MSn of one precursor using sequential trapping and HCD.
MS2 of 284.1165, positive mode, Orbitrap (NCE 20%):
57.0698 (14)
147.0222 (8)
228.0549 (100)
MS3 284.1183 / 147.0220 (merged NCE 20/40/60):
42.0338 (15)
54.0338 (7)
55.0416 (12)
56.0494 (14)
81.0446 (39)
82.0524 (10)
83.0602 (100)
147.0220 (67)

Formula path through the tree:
C11H18N5O2S+, minus C7H11N3 gives C4H7N2O2S+
Give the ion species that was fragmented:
[M+H]+
Give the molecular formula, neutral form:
C11H17N5O2S
What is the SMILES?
Cn1nccc1S(=O)(=O)Nc1cnn(C(C)(C)C)c1
